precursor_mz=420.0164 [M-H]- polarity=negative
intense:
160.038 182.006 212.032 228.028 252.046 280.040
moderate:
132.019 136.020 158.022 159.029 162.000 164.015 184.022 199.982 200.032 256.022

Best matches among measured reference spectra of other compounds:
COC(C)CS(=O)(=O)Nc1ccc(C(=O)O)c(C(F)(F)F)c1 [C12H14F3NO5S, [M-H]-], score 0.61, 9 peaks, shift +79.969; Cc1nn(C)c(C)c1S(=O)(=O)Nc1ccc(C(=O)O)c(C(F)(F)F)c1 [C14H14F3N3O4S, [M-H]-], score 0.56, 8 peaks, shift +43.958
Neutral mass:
421.0243
Molecular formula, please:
C16H11F4NO6S
Connectivity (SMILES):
COC(=O)c1ccc(F)cc1S(=O)(=O)Nc1ccc(C(=O)O)c(C(F)(F)F)c1
Instrument:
Bruker timsTOF Pro 2
CE:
60 eV
Collision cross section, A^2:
181.8
